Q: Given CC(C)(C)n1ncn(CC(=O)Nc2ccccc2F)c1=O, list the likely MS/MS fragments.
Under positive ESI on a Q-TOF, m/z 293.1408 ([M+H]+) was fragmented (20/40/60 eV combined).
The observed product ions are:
+++ (over 30%): 98.035 / 126.031 [C4H4N3O2+] / 237.079 [C10H10FN4O2+]. ++ (5 to 30%): 70.040 [C2H4N3+] / 124.056 [C7H7FN+] / 293.140 [C14H18FN4O2+]. + (up to 5%): 77.039 [C6H5+] / 219.068 [C10H8FN4O+].
